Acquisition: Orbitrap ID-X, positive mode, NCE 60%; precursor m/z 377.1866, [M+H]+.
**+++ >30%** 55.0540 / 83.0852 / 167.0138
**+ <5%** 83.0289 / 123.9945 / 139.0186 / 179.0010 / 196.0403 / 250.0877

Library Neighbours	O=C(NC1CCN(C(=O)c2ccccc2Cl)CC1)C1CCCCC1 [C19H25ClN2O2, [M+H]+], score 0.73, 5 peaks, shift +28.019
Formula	C20H25FN2O4
Groups	carboxylic acid; amide; benzene ring; piperidine; aryl fluoride
Smiles	N1(C(=O)c2ccc(C(=O)O)cc2F)CCC(NC(=O)C2CCCCC2)CC1
